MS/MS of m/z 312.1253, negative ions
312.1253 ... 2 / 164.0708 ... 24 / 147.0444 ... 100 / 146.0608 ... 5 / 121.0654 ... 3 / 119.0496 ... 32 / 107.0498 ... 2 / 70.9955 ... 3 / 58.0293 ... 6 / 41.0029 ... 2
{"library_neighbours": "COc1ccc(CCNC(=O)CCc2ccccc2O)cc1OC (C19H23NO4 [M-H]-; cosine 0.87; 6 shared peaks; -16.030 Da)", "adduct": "[M-H]-", "neutral_mass": "313.1314", "formula": "C18H19NO4", "precursor_ion": "C18H18NO4-", "fragments": "164.0708 C9H10NO2-, 147.0444 C9H7O2-, 146.0608 C9H8NO-, 121.0654 C8H9O-, 119.0496 C8H7O-, 58.0293 C2H4NO-", "smiles": "O=C(NCCc1ccc2c(c1)OCO2)c1ccccc1CCO", "name": "N-[2-(1,3-benzodioxol-5-yl)ethyl]-2-(2-hydroxyethyl)benzamide", "instrument": "Orbitrap ID-X", "collision_energy": "NCE 45"}
